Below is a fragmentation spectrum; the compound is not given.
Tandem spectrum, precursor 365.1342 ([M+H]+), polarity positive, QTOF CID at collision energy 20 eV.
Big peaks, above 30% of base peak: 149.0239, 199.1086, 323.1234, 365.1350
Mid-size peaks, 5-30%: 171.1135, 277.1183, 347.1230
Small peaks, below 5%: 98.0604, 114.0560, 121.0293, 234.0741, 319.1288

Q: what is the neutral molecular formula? C17H20N2O7
Groups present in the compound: carboxylic acid, amide, benzene ring, morpholine
Suggested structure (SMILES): CC(=O)N(CC(=O)O)CC1CN(C(=O)c2ccc3c(c2)OCO3)CCO1
